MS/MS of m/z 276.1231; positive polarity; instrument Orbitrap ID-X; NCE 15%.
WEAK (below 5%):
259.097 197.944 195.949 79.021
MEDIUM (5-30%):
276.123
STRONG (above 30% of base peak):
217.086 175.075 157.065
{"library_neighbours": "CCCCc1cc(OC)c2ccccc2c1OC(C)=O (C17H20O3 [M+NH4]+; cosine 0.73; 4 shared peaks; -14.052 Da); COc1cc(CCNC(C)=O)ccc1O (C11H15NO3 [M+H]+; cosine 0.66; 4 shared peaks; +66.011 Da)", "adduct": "[M+NH4]+", "formula": "C15H14O4", "precursor_ion": "C15H18NO4+", "class": "Benzenoids / Naphthalenes", "groups": "ester; benzene ring", "smiles": "c1ccc2c(OC(C)=O)cc(C)c(OC(C)=O)c2c1", "name": "Acetomenaphthone"}
